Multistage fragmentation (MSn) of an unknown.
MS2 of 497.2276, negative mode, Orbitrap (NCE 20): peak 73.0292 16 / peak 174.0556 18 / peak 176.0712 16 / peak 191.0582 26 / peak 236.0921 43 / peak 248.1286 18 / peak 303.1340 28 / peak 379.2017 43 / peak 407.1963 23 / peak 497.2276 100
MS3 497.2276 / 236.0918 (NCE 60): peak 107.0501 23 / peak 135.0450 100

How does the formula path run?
C27H33N2O7-, minus C15H19NO3 gives C12H14NO4-
Adduct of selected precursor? [M-H]-
Provide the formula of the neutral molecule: C27H34N2O7
What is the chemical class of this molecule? Amino acids, peptides, and analogues
Translate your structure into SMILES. CCOC(=O)C(CCc1ccccc1)NC(C)C(=O)N1Cc2cc(OC)c(OC)cc2CC1C(=O)O
What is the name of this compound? Moexipril
